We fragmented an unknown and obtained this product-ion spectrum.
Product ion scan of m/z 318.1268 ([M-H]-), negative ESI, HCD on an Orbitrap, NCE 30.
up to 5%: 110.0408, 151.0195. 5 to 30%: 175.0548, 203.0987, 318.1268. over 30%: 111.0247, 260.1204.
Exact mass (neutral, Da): 319.1332
Give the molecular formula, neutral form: C16H18FN3O3
Structure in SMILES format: O=C(COc1ccc(F)cc1)Nc1cnn(C2CCOCC2)c1
